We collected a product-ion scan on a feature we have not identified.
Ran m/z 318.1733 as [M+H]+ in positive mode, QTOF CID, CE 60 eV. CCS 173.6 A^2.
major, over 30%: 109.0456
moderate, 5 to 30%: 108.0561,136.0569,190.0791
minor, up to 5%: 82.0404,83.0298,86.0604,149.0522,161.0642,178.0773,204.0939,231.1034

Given [M+H]+, one obtains M = 318.1733 - 1.0073 = 317.1660 Da.
The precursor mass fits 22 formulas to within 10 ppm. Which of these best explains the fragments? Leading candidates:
C13H21F2N5O2 -1.0 ppm, 83%
C16H20FN5O +2.6 ppm, 87%
C13H24FN5OS -8.0 ppm, 82%
Fragment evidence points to C16H20FN5O; deviation +2.6 ppm, 9 rings plus double bonds.
Product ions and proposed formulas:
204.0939 C11H11FN3+, loss of C5H10N2O
190.0791 C10H9FN3+, loss of C6H12N2O
109.0456 C7H6F+, loss of C9H15N5O; fluorobenzyl
108.0561 C5H6N3+, loss of C11H15FN2O
86.0604 C4H8NO+, loss of C12H13FN4
Substructures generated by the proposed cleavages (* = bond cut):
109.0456 *Cc1ccccc1F
86.0604 *C(=O)N(C)CC
Spectrum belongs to N-ethyl-3-[(2-fluorophenyl)methyl]-N-methyl-5H,6H,7H,8H-[1,2,4]triazolo[4,3-a]pyrazine-7-carboxamide (C16H20FN5O); structure given as CCN(C)C(=O)N1CCn2c(Cc3ccccc3F)nnc2C1.
